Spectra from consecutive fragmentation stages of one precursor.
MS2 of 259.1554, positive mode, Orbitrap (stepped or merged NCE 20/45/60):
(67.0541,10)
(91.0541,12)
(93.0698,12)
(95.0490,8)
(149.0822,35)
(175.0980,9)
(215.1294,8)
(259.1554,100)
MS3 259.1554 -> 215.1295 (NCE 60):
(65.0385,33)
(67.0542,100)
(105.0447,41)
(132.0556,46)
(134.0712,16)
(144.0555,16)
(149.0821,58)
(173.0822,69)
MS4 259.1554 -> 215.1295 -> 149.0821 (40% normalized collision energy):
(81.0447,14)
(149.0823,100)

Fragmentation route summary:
C14H19N4O+ -(C2H4O)-> C12H15N4+ -(C5H6)-> C7H9N4+
- Which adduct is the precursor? [M+H]+
- Molecular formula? C14H18N4O
- Suggested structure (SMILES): OC1CC2CCC(C1)N2c1nnc(C)c(C)c1C#N
